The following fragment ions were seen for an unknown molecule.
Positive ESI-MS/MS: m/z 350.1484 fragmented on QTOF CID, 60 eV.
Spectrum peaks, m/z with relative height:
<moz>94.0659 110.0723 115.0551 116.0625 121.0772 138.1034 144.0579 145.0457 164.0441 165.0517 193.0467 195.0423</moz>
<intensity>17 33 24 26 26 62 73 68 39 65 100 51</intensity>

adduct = [M+H]+
formula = C18H18F3N3O
smiles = Cn1nc2c(c1NC(=O)C1CC1c1ccccc1C(F)(F)F)CCC2
